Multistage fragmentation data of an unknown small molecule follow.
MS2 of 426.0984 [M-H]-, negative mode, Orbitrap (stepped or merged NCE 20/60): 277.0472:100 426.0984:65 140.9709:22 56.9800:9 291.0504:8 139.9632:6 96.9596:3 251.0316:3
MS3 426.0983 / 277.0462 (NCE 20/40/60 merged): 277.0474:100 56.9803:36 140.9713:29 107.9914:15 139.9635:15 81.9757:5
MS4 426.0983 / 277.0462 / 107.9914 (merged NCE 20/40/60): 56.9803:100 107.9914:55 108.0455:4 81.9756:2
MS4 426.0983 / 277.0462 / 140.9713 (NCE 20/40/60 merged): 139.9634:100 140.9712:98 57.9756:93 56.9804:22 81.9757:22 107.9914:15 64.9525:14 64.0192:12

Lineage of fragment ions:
C18H24N3O3S3-, minus C5H11NO2S gives C13H13N2OS2-, minus C8H11NOS gives C5H2NS-
Question: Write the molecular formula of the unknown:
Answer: C18H25N3O3S3
Question: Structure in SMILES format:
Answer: c1(-c2csc(S(=O)(=O)NC(C)(C)CC)c2)nc(C)c(C(=O)N2CCCC2)s1
Question: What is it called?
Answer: 4-[4-METHYL-5-(PYRROLIDINE-1-CARBONYL)-1,3-THIAZOL-2-YL]-N-(2-METHYLBUTAN-2-YL)THIOPHENE-2-SULFONAMIDE
